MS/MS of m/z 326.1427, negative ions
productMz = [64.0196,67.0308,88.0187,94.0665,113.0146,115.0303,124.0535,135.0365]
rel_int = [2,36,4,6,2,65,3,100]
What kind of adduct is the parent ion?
[M-H]-
Formula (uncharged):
C17H18FN5O
Peak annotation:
135.0365 C7H4FN2-, 115.0303 C7H3N2-, 88.0187 C6H2N-
Groups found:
amide; aniline nitrogen; nitrile; benzene ring; piperidine; pyrazole; aryl fluoride
Annotation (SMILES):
CNC(=O)c1ccn(C2CCCN(c3cccc(F)c3C#N)C2)n1
Instrument:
Bruker timsTOF Pro 2
Which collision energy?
60 eV
CCS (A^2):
175.2
